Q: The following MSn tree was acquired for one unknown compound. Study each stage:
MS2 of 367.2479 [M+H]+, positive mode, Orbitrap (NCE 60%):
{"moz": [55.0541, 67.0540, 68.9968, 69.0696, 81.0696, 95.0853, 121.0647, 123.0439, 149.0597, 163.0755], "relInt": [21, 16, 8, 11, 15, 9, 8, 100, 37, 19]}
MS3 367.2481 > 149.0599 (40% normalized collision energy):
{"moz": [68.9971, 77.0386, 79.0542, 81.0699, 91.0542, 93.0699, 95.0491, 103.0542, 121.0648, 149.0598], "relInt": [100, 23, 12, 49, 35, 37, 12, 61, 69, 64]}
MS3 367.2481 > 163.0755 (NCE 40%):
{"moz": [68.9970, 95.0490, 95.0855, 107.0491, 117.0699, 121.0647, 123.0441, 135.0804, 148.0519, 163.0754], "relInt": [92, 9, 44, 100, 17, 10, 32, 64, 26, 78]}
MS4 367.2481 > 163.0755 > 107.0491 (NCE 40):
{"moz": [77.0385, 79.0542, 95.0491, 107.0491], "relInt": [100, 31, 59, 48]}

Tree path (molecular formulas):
C21H35O5+ -(C12H26O3)-> C9H9O2+
C21H35O5+ -(C11H24O3)-> C10H11O2+ -(C3H4O)-> C7H7O+
FORMULA	C21H34O5
SMILES	CC(=O)OC(CCCCCCCCCC(C)O)Cc1cc(O)cc(O)c1
